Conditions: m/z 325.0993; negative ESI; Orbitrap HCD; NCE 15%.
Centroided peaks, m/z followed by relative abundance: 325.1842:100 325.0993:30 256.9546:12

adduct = [M+Cl]-
formula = C12H22N2O4S
rdbe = 3
smiles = C1CN(C(=O)NCC2(OC)CCC2)C(C)CS1(=O)=O
